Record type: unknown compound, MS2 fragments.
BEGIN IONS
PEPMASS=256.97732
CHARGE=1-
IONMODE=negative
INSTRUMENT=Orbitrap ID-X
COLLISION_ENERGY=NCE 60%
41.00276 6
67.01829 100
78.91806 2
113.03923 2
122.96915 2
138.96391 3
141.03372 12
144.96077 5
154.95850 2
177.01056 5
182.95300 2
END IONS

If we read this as [M-H]-, the neutral should be 256.97732 + 1.0073 = 257.9846 Da.
Q: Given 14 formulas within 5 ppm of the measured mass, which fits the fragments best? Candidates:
C10H8ClO4P -1.1 ppm, 93%
C11H8Cl2O3 -1.8 ppm, 93%
C6H5ClF2N2O5 -3.5 ppm, 88%
Tied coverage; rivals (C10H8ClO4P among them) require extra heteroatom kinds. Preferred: C11H8Cl2O3, -1.8 ppm, RDBE 7.
Fragment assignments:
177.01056 C10H6ClO-, loss of CHClO2
144.96077 C6H3Cl2-, loss of C5H4O3
141.03372 C10H5O-, loss of CH2Cl2O2
67.01829 C4H3O-, loss of C7H4Cl2O2
41.00276 C2HO-, loss of C9H6Cl2O2
Fragment-to-structure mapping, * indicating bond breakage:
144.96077 *c1ccc(Cl)c(Cl)c1
Result: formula C11H8Cl2O3, SMILES O=C(c1ccc(Cl)c(Cl)c1)C1CC1C(=O)O
